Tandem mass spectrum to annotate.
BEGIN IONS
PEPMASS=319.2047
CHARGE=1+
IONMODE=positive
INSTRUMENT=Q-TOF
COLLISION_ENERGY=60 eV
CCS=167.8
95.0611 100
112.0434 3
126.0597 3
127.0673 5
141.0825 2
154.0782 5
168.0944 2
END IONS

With [M+H]+ as the ion type, we get M = 319.2047 - 1.0073 = 318.1974.
Q: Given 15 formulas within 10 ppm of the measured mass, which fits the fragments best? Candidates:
C13H24F2N6O -1.7 ppm, 100%
C16H23FN6 +1.9 ppm, 100%
C15H28ClFN4 -3.9 ppm, 94%
C13H27FN6S -8.7 ppm, 100%
Rather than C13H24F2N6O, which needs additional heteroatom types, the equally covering C16H23FN6 is selected (+1.9 ppm, RDBE 8).
Here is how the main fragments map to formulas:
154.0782 C7H9FN3+, loss of C9H15N3
127.0673 C6H8FN2+, loss of C10H16N4
112.0434 C5H5FN2+, loss of C11H19N4
95.0611 C5H7N2+, loss of C11H17FN4
So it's CCc1ncnc(N2CCCN(Cc3cnn(C)c3)CC2)c1F, which fits C16H23FN6.
